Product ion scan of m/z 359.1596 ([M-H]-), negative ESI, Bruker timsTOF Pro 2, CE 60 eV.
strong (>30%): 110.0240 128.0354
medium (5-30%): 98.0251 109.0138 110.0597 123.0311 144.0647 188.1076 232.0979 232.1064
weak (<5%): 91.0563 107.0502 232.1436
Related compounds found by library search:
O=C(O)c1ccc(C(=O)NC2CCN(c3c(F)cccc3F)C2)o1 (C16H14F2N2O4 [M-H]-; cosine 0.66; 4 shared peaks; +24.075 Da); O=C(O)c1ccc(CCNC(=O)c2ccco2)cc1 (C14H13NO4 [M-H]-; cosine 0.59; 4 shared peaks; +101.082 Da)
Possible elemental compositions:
C18H27F2O3P (+0.8 ppm), C19H24N2O5 (-4.6 ppm), C14H24N4O7 (+6.6 ppm); 69 CHNOPSFCl formulas within 10 ppm
Which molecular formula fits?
C19H24N2O5
Which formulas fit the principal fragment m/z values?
188.1076 C12H14NO-; 128.0354 C5H6NO3-; 110.0240 C5H4NO2-
What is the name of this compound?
2-{4-[5-oxo-1-(2-phenylethyl)pyrrolidine-3-carbonyl]morpholin-2-yl}acetic acid
Identify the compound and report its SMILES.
O=C(O)CC1CN(C(=O)C2CC(=O)N(CCc3ccccc3)C2)CCO1
